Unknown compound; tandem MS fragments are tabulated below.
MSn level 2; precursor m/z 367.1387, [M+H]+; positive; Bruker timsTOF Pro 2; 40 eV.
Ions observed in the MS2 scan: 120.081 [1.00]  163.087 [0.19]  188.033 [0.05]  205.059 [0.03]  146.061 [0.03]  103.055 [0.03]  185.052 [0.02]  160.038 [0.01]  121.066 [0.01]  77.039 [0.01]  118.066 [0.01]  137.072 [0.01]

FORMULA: C17H17F3N4O2
RDBE: 10
GROUPS: amide, urea, benzene ring, pyridine, trifluoromethyl
SMILES: Cc1nc(C(F)(F)F)ccc1C(=O)NC(C)c1ccc(NC(N)=O)cc1
